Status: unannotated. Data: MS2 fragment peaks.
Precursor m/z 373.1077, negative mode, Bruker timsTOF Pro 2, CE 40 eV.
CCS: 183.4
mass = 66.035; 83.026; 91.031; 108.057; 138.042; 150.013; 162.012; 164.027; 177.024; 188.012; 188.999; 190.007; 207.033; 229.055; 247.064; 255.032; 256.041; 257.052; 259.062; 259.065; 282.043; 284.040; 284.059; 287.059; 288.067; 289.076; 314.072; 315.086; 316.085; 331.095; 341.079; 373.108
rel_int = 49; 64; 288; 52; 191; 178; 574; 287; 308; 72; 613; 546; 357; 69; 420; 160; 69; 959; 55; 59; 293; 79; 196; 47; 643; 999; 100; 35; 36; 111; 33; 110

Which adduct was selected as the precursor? [M-H]-. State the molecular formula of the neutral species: C18H19ClN4O3. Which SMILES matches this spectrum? COC1CC(c2nnc(C)o2)N(C(=O)Cc2c[nH]c3cc(Cl)ccc23)C1. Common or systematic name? 2-(6-chloro-1H-indol-3-yl)-1-[(2R,4R)-4-methoxy-2-(5-methyl-1,3,4-oxadiazol-2-yl)pyrrolidin-1-yl]ethan-1-one.
